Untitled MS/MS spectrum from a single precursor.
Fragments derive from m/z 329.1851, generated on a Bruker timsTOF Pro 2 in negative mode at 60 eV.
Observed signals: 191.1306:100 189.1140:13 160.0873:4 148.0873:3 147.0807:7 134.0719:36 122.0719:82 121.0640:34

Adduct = [M-H]-
Formula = C15H22N8O
Smiles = Cn1cnc(CNC(=O)N2CCCC(c3n[nH]c(C4CC4)n3)C2)n1
